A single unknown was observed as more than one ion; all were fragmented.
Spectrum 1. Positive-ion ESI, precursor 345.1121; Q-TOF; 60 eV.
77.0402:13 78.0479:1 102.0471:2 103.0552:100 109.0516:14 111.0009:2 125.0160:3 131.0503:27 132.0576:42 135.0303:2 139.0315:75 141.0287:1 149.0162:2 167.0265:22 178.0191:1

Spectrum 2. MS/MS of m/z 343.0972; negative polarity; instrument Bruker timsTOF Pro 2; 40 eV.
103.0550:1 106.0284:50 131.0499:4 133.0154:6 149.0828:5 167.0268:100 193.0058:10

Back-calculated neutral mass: 344.1048 from 345.1121 as [M+H]+, 344.1045 from 343.0972 as [M-H]-.
FORMULA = C17H17ClN4O2
FRAGMENTS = from the [M+H]+ precursor, 167.0265 C9H8ClO+, 139.0315 C8H8Cl+, 131.0503 C9H7O+, 109.0516 C4H5N4+, 103.0552 C8H7+
SMILES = CC(C)n1cc(C#N)c(NC(=O)C2CCOc3ccc(Cl)cc32)n1
